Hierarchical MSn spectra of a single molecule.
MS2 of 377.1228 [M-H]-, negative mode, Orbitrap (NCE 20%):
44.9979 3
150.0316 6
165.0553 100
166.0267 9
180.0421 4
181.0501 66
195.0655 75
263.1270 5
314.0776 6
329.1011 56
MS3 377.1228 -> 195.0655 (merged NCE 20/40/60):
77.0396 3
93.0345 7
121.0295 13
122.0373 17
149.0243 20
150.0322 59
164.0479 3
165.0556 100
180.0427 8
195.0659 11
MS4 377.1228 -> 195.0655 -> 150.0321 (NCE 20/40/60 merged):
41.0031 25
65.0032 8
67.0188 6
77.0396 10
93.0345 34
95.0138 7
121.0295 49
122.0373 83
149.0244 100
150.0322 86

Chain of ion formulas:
C19H21O8- -(C9H10O4)-> C10H11O4- -(C2H5O)-> C8H6O3-
Q: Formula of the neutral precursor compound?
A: C19H22O8
Q: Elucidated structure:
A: COC(=O)c1ccc(OC(CO)C(O)c2ccc(O)c(OC)c2)c(OC)c1
